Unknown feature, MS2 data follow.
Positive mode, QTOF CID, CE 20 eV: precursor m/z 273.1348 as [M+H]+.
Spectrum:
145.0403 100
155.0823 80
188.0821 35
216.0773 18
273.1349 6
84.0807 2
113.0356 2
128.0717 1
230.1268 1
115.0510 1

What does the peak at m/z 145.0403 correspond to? C8H5N2O+
Which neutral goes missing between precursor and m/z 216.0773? C3H7N
Top-ranked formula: C14H16N4O2
Structure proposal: CN(CC(=O)NC1CC1)c1nc(-c2ccccc2)no1
